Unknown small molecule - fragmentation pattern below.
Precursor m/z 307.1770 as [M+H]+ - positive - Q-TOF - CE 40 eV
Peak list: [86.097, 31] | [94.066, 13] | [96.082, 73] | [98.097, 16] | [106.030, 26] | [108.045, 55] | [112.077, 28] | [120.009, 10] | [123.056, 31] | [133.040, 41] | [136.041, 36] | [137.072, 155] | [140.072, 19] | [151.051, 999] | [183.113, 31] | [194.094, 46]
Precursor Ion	C15H23N4O3+
Fragments	194.094 C9H12N3O2+; 151.051 C7H7N2O2+; 137.072 C7H9N2O+; 136.041 C7H6NO2+; 133.040 C7H5N2O+; 108.045 C6H6NO+; 96.082 C6H10N+; 86.097 C5H12N+
Formula	C15H22N4O3
Rdbe	7
Smiles	CN1CCC2OCCN(C(=O)c3cc(C(N)=O)cn3C)C2C1
